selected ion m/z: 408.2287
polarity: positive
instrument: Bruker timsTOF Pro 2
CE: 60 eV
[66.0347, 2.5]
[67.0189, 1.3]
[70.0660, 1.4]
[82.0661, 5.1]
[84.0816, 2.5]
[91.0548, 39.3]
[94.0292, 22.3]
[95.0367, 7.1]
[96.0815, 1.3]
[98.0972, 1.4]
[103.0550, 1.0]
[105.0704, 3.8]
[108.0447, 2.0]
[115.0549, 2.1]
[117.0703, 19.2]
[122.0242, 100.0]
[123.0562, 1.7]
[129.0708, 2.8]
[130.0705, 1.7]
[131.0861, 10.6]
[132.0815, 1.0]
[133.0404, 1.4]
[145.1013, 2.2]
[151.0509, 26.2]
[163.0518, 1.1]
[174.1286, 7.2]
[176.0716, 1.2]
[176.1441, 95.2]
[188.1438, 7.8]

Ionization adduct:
[M+H]+
Which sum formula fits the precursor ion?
C24H30N3O3+
Which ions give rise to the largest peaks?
176.1441 C12H18N+, 122.0242 C6H4NO2+, 91.0548 C7H7+
Loss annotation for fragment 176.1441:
C12H12N2O3
Substructure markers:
91.0548 = benzyl/tropylium
Elemental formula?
C24H29N3O3
Number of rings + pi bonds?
12
What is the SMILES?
O=C(NCC(=O)N1CCC(Cc2ccccc2)CC1)c1ccnc(OC2CCC2)c1
